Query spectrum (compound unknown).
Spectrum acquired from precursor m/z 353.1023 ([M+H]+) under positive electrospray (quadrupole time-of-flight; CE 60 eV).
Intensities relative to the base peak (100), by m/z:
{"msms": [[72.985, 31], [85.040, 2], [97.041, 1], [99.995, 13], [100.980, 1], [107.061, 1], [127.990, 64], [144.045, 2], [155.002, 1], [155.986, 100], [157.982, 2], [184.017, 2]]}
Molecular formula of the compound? C15H17ClN4O4. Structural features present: amide, pyridine, pyrazole, aryl chloride. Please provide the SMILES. CCOc1ncc(C(=O)NC2COCC2Oc2cn[nH]c2)cc1Cl. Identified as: 5-chloro-6-ethoxy-N-[(3S,4S)-4-(1H-pyrazol-4-yloxy)oxolan-3-yl]pyridine-3-carboxamide.
